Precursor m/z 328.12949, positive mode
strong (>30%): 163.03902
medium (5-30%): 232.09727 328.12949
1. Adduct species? [M+H]+
2. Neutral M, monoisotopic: 327.1219
3. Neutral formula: C17H17N3O4
4. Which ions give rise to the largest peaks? 232.09727 C13H14NO3+; 163.03902 C9H7O3+
5. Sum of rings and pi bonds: 11
6. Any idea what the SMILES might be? C1CN(C(=O)c2cccc3c2OCCO3)CC1Oc1cnccn1
7. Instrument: Orbitrap ID-X
8. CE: 20% (normalized)
